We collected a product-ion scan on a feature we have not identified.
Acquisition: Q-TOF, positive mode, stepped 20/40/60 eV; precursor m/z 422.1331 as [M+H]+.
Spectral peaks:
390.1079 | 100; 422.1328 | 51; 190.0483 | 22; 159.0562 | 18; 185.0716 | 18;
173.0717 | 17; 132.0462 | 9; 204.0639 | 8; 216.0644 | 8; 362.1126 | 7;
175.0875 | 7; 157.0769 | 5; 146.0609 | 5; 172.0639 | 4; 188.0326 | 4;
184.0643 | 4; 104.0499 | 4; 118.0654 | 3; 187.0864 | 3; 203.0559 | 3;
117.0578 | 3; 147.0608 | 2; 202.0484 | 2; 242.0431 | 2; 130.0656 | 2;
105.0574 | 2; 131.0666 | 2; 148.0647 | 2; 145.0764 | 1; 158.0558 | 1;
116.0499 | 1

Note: [M+H]+ assumed; M = 422.1331 - 1.0073 = 421.1258 Da.
Taking C20H18F3N3O4 from the 197 candidates at 10 ppm (+2.1 ppm error, RDBE 12).
Candidate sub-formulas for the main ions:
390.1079 C19H15F3N3O3+, loss of methanol (CH4O)
362.1126 C20H16N3O4+, loss of F3H3
216.0644 C12H10NO3+, loss of C8H9F3N2O
204.0639 C9H9F3NO+, loss of C11H10N2O3
190.0483 C8H7F3NO+, loss of C12H12N2O3
188.0326 C8H5F3NO+, loss of C12H14N2O3
104.0499 C7H6N+, loss of C13H13F3N2O4
Confirmed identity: 3-{[2-(methoxymethyl)-1,3-benzoxazol-5-yl]amino}-1-[3-(trifluoromethoxy)phenyl]pyrrolidin-2-one, C20H18F3N3O4, COCc1nc2cc(NC3CCN(c4cccc(OC(F)(F)F)c4)C3=O)ccc2o1
